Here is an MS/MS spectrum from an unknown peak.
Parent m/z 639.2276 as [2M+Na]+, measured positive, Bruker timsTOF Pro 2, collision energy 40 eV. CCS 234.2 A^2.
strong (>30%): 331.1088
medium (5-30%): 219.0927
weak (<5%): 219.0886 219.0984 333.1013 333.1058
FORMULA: C15H20N2O3S
SMILES: O=C(O)C1CC1C(=O)NCCCc1nc2c(s1)CCCC2
NAME: 2-{[3-(4,5,6,7-tetrahydro-1,3-benzothiazol-2-yl)propyl]carbamoyl}cyclopropane-1-carboxylic acid
